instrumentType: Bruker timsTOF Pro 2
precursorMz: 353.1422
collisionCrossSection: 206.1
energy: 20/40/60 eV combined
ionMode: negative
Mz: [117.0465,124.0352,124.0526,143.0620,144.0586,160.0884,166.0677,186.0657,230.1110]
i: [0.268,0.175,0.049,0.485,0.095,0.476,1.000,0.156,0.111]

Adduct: [M-H]-
Formula: C19H19FN4O2
Precursor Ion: C19H18FN4O2-
Fragments: 186.0657 C10H8N3O-; 166.0677 C9H9FNO-; 160.0884 C9H10N3-; 143.0620 C9H7N2-
Smiles: CC(NC(=O)N1CCOc2cccc(F)c2C1)c1nc2ccccc2[nH]1
